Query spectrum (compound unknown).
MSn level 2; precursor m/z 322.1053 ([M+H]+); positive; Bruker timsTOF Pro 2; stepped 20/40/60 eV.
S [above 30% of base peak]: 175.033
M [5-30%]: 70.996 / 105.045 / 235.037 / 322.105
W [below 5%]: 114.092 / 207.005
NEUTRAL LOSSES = C4H9NO (morpholine) to 235.037
FORMULA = C15H19N3OS2
SMILES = c1ccc(-c2nc(CSCCN3CCOCC3)cs2)nc1
NAME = 4-[2-({[2-(pyridin-2-yl)-1,3-thiazol-4-yl]methyl}sulfanyl)ethyl]morpholine
